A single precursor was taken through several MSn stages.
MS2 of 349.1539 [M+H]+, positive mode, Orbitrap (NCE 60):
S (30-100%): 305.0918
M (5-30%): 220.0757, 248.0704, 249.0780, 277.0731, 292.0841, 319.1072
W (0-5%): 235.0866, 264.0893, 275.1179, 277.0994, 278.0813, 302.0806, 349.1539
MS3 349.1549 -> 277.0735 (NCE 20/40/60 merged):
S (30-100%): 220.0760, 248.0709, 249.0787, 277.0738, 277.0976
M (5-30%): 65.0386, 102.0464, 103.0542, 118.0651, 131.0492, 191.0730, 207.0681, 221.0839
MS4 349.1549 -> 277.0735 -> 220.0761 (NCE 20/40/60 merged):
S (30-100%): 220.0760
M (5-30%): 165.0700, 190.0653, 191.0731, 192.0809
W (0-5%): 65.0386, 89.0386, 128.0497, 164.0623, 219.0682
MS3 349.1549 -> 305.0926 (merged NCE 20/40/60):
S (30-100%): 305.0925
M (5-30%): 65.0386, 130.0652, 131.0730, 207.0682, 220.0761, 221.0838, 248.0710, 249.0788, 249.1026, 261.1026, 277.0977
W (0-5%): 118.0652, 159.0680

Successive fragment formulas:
C21H21N2O3+ -(C4H10N)-> C17H11NO3+ -(C2HO2)-> C15H10NO+
C21H21N2O3+ -(C3H8)-> C18H13N2O3+
Empirical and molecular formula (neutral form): C21H20N2O3
Which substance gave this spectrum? EMI56
Propose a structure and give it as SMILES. c1c(N(CC)CC)c(C)cc2cc(-c3nc4ccccc4o3)c(=O)oc12
